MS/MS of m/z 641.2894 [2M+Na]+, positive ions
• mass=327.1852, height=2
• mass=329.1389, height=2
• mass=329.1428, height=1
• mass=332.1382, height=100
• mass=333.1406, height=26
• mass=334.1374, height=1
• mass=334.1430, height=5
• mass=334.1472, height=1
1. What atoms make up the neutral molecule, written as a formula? C15H20FN3O3
2. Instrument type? Bruker timsTOF Pro 2
3. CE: 20 eV
4. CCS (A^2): 252.0
